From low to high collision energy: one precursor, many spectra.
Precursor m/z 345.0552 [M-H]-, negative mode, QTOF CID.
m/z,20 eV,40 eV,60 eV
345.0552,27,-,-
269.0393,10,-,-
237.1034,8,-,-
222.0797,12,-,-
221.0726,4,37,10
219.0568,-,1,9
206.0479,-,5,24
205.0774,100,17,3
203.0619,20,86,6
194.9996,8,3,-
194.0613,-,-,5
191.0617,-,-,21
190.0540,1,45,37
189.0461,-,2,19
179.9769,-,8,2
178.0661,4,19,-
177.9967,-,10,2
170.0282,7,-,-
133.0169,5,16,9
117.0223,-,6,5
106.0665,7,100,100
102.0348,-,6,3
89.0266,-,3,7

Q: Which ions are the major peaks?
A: 177.9967 C8H4NO2S-, 133.0169 C7H3NO2-, 106.0665 C7H8N-
Q: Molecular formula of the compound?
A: C16H14N2O5S
Q: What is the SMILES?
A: COc1cc(C#N)ccc1S(=O)(=O)N(C)c1ccccc1C(=O)O
